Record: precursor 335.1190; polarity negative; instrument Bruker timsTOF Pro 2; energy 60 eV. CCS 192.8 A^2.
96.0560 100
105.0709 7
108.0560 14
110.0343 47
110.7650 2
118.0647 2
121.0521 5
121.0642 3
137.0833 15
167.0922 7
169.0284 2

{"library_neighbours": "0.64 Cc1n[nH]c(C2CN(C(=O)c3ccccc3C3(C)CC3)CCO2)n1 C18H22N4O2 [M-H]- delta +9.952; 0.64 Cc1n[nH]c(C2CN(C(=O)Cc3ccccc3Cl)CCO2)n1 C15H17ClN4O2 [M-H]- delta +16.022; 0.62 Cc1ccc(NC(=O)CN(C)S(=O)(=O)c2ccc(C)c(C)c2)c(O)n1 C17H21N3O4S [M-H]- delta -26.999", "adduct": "[M-H]-", "candidate_formulas": "C11H23ClF2N2O5 (-0.2 ppm), C15H20N4O3S (+2.0 ppm), C12H24ClF3N2OS (+3.8 ppm), C13H22F5O2P (-4.4 ppm), C8H23ClFN6O3P (+6.2 ppm); 66 CHNOPSFCl formulas within 10 ppm", "formula": "C15H20N4O3S", "fragments": "137.0833 C6H9N4-; 110.0343 C4H4N3O-; 96.0560 C4H6N3-", "groups": "sulfonamide; benzene ring; morpholine", "smiles": "CCc1ccccc1S(=O)(=O)N1CCOC(c2nc(C)n[nH]2)C1", "name": "4-(2-ethylbenzenesulfonyl)-2-(3-methyl-1H-1,2,4-triazol-5-yl)morpholine"}
